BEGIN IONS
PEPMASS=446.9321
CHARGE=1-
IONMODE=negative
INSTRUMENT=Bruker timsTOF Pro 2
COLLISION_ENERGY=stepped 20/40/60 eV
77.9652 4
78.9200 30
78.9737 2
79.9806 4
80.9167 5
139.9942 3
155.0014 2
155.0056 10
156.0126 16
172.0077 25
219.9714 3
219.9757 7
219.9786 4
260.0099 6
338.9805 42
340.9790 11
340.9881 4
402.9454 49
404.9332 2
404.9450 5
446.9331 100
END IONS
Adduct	[M-H]-
Formula	C14H13BrN2O6S2
Precursor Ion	C14H12BrN2O6S2-
Diagnostic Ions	78.9200 = bromide
Groups	carboxylic acid, aniline nitrogen, sulfonamide, benzene ring, aryl bromide
Smiles	S(=O)(=O)(Nc1c(C)cc(Br)cc1C(=O)O)c1ccc(S(N)(=O)=O)cc1
Name	5-bromo-3-methyl-2-(4-sulfamoylbenzenesulfonamido)benzoic acid
